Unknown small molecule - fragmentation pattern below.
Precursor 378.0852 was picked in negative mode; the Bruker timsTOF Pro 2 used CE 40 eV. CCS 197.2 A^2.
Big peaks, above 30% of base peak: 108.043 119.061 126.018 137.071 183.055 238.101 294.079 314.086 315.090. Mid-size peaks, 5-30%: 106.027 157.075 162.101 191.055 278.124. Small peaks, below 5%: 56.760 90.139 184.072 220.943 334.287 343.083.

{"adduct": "[M-H]-", "precursor_ion": "C15H16ClF3N3O3-", "formula": "C15H17ClF3N3O3", "rdbe": "7", "smiles": "O=C(CC(F)(F)F)NCC1CCCN(c2ncc(C(=O)O)cc2Cl)C1"}
